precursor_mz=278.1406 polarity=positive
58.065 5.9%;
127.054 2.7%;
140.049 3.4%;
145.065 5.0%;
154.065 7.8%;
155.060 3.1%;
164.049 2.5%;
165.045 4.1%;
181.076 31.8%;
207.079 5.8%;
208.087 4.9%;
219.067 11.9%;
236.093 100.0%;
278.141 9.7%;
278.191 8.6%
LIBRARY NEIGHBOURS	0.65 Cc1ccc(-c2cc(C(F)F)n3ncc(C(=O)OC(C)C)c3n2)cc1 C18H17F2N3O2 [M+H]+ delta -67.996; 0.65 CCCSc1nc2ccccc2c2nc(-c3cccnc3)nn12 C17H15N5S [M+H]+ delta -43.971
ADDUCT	[M+H]+
CANDIDATE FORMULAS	C13H16FN5O (-2.0 ppm), C16H15N5 (+2.1 ppm), C8H16F5N5 (+2.7 ppm), C8H19N7O2S (+4.4 ppm); 7 CHNOPSFCl formulas within 5 ppm
FORMULA	C16H15N5
FRAGMENTS	236.093 C13H10N5+; 219.067 C13H7N4+
RDBE	12
GROUPS	benzene ring; pyrazole; pyrimidine; alkyne
SMILES	CC(C)n1nc(C#Cc2ccccc2)c2c(N)ncnc21
INSTRUMENT	Orbitrap ID-X, MSn scans merged into one pseudo-MS2
COLLISION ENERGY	NCE 20/40/45/60 merged
